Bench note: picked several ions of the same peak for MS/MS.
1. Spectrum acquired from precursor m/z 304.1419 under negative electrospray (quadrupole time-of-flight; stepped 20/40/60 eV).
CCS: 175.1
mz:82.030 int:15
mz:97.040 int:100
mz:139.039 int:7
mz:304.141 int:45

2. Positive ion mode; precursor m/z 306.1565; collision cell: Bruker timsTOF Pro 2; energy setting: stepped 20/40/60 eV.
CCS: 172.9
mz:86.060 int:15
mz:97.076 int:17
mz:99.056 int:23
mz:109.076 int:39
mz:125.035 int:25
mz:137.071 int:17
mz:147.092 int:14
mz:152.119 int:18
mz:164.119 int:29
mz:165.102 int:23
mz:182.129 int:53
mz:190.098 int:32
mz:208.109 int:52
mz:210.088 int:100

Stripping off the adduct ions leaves 305.1492 from 304.1419 as [M-H]-; 305.1492 from 306.1565 as [M+H]+.
Chemical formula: C14H19N5O3. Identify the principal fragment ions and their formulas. from the [M+H]+ precursor, 210.088 C9H12N3O3+; 208.109 C10H14N3O2+; 190.098 C10H12N3O+; 182.129 C9H16N3O+; 109.076 C6H9N2+. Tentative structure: Cc1conc1NC(=O)NC1CCOC1c1cnn(C)c1C.
